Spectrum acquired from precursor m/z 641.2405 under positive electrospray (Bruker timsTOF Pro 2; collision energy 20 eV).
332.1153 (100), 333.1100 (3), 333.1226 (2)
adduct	[2M+Na]+
formula	C13H19N5O2S
fragments	332.1153 C13H19N5NaO2S+
rdbe	7
